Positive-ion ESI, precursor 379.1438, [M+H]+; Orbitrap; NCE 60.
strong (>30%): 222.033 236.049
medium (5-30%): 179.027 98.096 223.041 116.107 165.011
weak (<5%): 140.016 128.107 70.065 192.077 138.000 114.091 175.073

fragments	236.049 C10H10N3O2S+; 223.041 C9H9N3O2S+; 222.033 C9H8N3O2S+; 116.107 C6H14NO+; 98.096 C6H12N+
formula	C17H22N4O4S
smiles	CC1CN(C(=O)CSc2ccnc3c2c(=O)n(C)c(=O)n3C)CC(C)O1
